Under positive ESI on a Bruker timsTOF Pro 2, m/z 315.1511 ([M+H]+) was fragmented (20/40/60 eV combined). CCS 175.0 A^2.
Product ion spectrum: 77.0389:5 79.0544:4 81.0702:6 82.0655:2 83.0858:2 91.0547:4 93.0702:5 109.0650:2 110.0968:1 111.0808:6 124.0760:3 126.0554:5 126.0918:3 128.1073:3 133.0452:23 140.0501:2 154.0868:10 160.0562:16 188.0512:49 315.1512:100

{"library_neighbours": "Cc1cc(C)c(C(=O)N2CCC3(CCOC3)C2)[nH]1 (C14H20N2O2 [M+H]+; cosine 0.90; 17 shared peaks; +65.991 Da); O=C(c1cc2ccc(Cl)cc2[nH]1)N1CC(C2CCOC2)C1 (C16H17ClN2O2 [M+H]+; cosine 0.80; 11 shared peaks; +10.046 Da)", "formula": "C18H19FN2O2", "fragments": "188.0512 C11H7FNO+; 160.0562 C10H7FN+; 154.0868 C8H12NO2+; 111.0808 C7H11O+; 81.0702 C6H9+", "rdbe": "10", "smiles": "O=C(c1c[nH]cc1-c1ccc(F)cc1)N1CCC2(CCOC2)C1", "name": "7-[4-(4-fluorophenyl)-1H-pyrrole-3-carbonyl]-2-oxa-7-azaspiro[4.4]nonane"}
